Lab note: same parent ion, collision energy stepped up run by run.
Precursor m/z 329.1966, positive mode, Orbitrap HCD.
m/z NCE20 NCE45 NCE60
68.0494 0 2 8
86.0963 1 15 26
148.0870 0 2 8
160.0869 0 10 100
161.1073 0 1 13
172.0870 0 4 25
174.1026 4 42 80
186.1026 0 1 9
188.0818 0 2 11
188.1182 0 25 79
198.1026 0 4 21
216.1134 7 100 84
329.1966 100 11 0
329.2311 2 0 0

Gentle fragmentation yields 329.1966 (C18H25N4O2+) as the main ion, while stronger fragmentation makes 160.0869 (C9H10N3+) the main ion.
Which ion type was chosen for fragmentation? [M+H]+. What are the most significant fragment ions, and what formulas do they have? 216.1134 C12H14N3O+, 198.1026 C12H12N3+, 188.1182 C11H14N3+, 188.0818 C10H10N3O+, 174.1026 C10H12N3+, 172.0870 C10H10N3+, 161.1073 C10H13N2+, 160.0869 C9H10N3+. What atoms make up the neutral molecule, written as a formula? C18H24N4O2. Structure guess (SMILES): Cc1cc(C)c(C#N)c(N2CCOC(C(=O)N3CCCCC3)C2)n1.
